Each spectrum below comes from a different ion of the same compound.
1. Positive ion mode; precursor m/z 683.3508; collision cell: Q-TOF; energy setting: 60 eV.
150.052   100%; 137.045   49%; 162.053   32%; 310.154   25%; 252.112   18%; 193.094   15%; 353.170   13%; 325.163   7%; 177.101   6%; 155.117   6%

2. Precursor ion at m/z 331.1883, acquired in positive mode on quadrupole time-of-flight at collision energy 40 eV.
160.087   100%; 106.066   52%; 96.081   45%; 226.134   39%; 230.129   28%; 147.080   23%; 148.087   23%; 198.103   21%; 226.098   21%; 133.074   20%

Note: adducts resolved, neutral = 330.1808 from 683.3508 as [2M+Na]+, 330.1810 from 331.1883 as [M+H]+.
formula: C16H22N6O2
fragments: from the [M+H]+ precursor, 106.066 C7H8N+; 96.081 C6H10N+
name: 2-{3-hydroxy-1-[1-(4-methylphenyl)-1H-1,2,3,4-tetrazol-5-yl]piperidin-3-yl}-N-methylacetamide
smiles: CNC(=O)CC1(O)CCCN(c2nnnn2-c2ccc(C)cc2)C1
